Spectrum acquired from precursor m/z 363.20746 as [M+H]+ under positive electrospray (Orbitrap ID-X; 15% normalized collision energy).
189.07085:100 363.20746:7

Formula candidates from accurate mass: C10H25F3N8O3 (0.0 ppm), C20H27FN2O3 (-1.1 ppm), C15H30N4O4S (+3.9 ppm), C15H31ClN6S (-4.9 ppm); 23 CHNOPSFCl formulas within 5 ppm
What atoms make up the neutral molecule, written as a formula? C20H27FN2O3
Substructures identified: alcohol; secondary amine; tertiary amine; benzene ring; morpholine; furan; aryl fluoride
Q: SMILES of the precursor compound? Cc1cc(F)ccc1-c1ccc(CNCC(C)(O)CN2CCOCC2)o1
